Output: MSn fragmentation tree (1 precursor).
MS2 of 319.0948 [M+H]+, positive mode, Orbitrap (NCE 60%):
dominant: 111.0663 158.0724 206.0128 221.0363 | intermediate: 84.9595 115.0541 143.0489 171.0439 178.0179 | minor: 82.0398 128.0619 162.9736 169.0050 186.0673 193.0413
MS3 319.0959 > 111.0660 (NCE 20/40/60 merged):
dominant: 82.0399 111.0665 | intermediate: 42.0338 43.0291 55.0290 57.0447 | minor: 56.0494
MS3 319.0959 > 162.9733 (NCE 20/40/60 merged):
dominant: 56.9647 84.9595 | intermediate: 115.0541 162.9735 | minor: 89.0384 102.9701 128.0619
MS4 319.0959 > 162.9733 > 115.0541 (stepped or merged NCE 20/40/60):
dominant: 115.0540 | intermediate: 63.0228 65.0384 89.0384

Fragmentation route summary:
C15H16ClN4O2+ -(C11H9ClO2)-> C4H7N4+
FORMULA	C15H15ClN4O2
SMILES	COc1ccc(-c2ccc(CNc3n[nH]c(C)n3)o2)cc1Cl
